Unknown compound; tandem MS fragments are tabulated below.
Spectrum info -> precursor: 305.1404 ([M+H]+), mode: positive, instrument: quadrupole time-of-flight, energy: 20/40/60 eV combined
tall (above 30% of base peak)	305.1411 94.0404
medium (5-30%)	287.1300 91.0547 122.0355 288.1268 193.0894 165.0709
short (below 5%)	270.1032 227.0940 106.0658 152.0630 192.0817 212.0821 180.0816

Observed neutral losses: H2O (water) to 287.1300. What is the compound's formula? C18H16N4O. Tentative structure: O=C(Nc1ccccc1Cc1ccccc1)c1nccnc1N.
